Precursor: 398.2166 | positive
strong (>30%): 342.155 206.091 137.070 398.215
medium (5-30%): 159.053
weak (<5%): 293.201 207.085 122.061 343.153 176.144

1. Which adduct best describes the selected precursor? [M+Na]+
2. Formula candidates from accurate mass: C19H29N5O3 (+0.9 ppm), C15H33F3N3O2P (+3.0 ppm), C14H29F4N5O2 (+4.4 ppm), C18H33NO7 (+4.5 ppm), C17H28F3N5O (+7.4 ppm); 27 CHNOPSFCl formulas within 10 ppm
3. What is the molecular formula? C19H29N5O3
4. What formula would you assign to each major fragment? 342.155 C15H21N5NaO3+, 206.091 C8H13N3NaO2+, 159.053 C7H8N2NaO+, 137.070 C7H9N2O+
5. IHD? 8
6. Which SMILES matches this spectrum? COC1CC(c2nnc(C)o2)N(C(=O)c2cc(C(C)C)n(C(C)(C)C)n2)C1
7. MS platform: Bruker timsTOF Pro 2
8. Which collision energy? 40 eV
9. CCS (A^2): 203.4
